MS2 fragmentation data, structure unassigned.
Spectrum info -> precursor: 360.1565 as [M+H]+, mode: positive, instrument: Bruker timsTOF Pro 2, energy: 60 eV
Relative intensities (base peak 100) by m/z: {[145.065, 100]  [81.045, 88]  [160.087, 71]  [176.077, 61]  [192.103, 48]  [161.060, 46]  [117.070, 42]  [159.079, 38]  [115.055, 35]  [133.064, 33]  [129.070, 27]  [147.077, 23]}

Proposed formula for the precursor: C18H22N3O5+. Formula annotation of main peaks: 192.103 C11H14NO2+; 161.060 C10H9O2+; 160.087 C9H10N3+; 145.065 C10H9O+; 133.064 C9H9O+; 117.070 C9H9+; 115.055 C9H7+; 81.045 C4H5N2+. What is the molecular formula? C18H21N3O5. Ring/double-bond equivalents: 10. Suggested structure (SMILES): COc1cc2c(cc1OC)CCN(C(=O)Cn1cccn1)C2CC(=O)O. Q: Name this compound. 2-{6,7-dimethoxy-2-[2-(1H-pyrazol-1-yl)acetyl]-1,2,3,4-tetrahydroisoquinolin-1-yl}acetic acid.
